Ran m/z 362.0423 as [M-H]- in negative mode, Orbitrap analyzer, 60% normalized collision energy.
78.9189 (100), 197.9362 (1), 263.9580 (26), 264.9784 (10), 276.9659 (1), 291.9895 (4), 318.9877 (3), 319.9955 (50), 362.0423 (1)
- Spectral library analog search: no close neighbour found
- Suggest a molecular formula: C15H15BrFN5
- Fragmentation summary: 319.9955 C12H8BrFN5-, 318.9877 C12H7BrFN5-, 78.9189 Br-
- Neutral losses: C3H6 (propene) to 319.9955
- Diagnostic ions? 78.9189 = bromide
- Enter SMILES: Cc1nc(-c2cnc(-c3ccc(Br)cc3F)[nH]2)n(C(C)C)n1
